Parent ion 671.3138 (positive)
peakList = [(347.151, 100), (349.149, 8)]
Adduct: [2M+Na]+
Formula: C15H24N4O2S
Precursor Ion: C30H48N8NaO4S2+
Instrument: Bruker timsTOF Pro 2
Collision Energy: 20 eV
Ccs: 256.8
